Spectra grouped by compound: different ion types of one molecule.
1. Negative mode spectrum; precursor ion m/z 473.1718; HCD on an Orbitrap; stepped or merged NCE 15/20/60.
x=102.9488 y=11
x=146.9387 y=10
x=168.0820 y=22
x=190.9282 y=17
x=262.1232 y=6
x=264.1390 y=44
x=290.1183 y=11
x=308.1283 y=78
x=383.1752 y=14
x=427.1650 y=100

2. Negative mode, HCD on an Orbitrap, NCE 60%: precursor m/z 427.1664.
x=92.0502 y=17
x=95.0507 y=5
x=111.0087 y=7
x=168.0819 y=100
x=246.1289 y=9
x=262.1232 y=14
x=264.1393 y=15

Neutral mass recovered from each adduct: 428.1736 from 473.1718 as [M+HCOO]-; 428.1737 from 427.1664 as [M-H]-.
- Top-ranked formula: C26H24N2O4
- Write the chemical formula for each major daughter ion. from the [M+HCOO]- precursor, 427.1650 C26H23N2O4-; 383.1752 C25H23N2O2-; 308.1283 C19H18NO3-; 264.1390 C18H18NO-; 168.0820 C12H10N-
- Which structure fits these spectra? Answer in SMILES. O=C(Nc1ccccc1)Nc1ccc(-c2ccc(C(=O)C3CCCC3C(=O)O)cc2)cc1
